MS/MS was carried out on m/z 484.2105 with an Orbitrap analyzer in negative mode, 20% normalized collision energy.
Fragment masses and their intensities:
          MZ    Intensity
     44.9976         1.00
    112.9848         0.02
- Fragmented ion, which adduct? [M+HCOO]-
- Which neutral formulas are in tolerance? C17H35ClN5O4P (+1.8 ppm), C22H26FN7O2 (-2.1 ppm), C16H31ClF5N5O (-3.3 ppm), C19H27F2N7O3 (-4.7 ppm); 62 CHNOPSFCl formulas within 5 ppm
- What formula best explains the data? C22H26FN7O2
- Give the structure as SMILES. COc1ccc(CCNC(=O)N2CCN(Cc3nnnn3-c3cccc(F)c3)CC2)cc1
